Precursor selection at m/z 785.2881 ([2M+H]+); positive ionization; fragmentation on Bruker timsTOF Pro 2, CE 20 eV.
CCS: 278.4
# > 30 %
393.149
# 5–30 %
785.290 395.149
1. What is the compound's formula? C19H24N2O5S
